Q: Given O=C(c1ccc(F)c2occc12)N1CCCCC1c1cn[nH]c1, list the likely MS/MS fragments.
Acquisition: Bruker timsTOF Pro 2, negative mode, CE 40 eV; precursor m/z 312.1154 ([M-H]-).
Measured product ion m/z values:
(105.0461 4), (106.0541 11), (115.0187 100), (119.0612 6), (133.0772 6), (135.0246 72), (176.0826 36), (178.0309 5).
